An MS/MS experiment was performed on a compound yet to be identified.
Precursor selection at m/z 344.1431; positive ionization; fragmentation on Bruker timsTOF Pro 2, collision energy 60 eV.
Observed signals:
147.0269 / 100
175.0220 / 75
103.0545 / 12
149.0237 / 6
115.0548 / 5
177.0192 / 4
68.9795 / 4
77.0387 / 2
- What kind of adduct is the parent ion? [M+H]+
- Which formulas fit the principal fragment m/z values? 175.0220 C10H7OS+, 147.0269 C9H7S+
- Signature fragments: 77.0387 = phenyl
- So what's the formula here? C18H21N3O2S
- Detected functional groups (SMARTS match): amide; urea; benzene ring; piperidine; thiophene
- Tentative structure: Cc1c(C(=O)N2CCCC(N3CCNC3=O)C2)sc2ccccc12
